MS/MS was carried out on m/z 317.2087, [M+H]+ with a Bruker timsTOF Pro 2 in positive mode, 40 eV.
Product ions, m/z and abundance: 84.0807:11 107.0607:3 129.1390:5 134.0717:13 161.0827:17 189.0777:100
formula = C16H24N6O
groups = amide; tertiary amine; piperidine; pyrimidine
smiles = Cc1cc(C)n2nc(CC(=O)N3CCC(N(C)C)CC3)nc2n1
